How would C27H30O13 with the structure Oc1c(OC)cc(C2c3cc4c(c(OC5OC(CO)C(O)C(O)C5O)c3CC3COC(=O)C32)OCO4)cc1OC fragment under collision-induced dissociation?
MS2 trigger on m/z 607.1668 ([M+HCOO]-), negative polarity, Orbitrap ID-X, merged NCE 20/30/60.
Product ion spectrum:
strong (>30%): 399.1065 [C21H19O8-]
medium (5-30%): 173.0606 [C11H9O2-]
weak (<5%): 159.0450 [C10H7O2-] 201.0554 [C12H9O3-] 257.0448 [C14H9O5-] 297.0760 [C17H13O5-] 341.0654 [C18H13O7-] 369.0609 [C19H13O8-]
